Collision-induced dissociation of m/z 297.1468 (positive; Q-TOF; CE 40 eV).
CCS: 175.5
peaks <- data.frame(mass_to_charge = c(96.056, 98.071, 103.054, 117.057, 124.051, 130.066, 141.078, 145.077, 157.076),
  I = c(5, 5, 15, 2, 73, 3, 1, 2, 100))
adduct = [M+H]+
formula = C15H16N6O
precursor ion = C15H17N6O+
smiles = Cn1ccc(NC(=O)NCc2ncc(-c3ccccc3)[nH]2)n1
